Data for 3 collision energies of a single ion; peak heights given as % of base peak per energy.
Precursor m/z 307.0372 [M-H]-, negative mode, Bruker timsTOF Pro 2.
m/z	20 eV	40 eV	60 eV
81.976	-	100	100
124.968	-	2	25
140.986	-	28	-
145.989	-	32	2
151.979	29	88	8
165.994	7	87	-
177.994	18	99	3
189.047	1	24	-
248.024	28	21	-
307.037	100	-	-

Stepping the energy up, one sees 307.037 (C11H10F3N2O3S-) lose its lead to 81.976 (C3NS-).
Formula	C11H11F3N2O3S
Smiles	CN(Cc1nc(C(F)(F)F)cs1)C(=O)C1CC1C(=O)O
